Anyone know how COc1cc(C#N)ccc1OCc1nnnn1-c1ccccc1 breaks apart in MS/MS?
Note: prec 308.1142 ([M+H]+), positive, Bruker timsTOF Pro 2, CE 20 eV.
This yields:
162.056:100|132.069:74|147.032:68|265.098:46|131.061:38|308.116:16|160.075:13|150.055:10|146.024:7|117.058:6|248.082:4|104.050:2|249.089:2
CCS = 173.7
